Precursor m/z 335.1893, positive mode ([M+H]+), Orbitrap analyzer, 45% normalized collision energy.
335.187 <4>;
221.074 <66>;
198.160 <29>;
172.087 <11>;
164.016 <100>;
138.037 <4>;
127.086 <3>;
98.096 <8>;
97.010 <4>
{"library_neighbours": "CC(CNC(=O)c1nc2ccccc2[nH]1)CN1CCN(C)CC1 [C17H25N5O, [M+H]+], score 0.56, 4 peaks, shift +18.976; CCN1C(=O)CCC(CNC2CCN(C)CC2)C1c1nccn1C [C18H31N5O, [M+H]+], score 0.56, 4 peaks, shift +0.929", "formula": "C17H26N4OS", "fragments": "221.074 C11H13N2OS+; 198.160 C10H20N3O+; 164.016 C8H6NOS+", "smiles": "c1c(C(=O)NCCCN2CCN(CC)CC2)n(C)c2ccsc12"}
